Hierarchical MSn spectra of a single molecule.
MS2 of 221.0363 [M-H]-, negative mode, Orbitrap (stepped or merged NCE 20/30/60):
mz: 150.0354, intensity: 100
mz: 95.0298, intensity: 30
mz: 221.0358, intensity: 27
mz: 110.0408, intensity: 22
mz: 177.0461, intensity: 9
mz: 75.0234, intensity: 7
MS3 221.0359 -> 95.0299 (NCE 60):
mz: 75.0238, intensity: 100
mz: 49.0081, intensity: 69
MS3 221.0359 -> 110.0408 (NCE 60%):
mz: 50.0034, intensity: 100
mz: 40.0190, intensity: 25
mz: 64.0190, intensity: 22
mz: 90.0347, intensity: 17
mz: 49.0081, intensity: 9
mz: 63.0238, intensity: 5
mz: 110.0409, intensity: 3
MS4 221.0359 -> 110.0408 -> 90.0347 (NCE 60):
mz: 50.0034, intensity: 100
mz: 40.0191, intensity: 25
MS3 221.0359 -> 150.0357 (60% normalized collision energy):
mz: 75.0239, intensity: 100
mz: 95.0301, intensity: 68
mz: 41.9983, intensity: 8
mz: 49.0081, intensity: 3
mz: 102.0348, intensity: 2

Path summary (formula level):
C10H6FN2O3- -(C4H2N2O3)-> C6H4F-
formula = C10H7FN2O3
smiles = O=C(O)c1nn(-c2cccc(F)c2)cc1O
